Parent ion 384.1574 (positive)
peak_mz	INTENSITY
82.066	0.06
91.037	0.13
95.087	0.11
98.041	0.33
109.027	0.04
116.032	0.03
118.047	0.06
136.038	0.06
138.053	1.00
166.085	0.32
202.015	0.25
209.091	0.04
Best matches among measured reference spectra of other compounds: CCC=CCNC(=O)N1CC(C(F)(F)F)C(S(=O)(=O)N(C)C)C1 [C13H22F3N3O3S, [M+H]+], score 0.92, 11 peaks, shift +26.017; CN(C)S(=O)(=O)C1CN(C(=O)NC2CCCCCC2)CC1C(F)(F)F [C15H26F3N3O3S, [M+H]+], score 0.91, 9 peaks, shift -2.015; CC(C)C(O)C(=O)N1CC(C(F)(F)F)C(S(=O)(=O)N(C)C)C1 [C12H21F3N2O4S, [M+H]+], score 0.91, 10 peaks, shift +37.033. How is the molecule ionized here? [M+H]+. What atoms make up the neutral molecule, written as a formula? C15H24F3N3O3S. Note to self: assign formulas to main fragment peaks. 202.015 C5H7F3NO2S+, 138.053 C5H7F3N+, 136.038 C5H5F3N+, 118.047 C5H6F2N+, 109.027 C4H4F3+, 95.087 C7H11+, 91.037 C4H5F2+, 82.066 C5H8N+. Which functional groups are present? sulfonamide, urea, pyrrolidine, trifluoromethyl. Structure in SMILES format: CN(C)S(=O)(=O)C1CN(C(=O)NCC2=CCCCC2)CC1C(F)(F)F. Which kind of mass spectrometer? Bruker timsTOF Pro 2. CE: 60 eV. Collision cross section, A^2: 182.2.
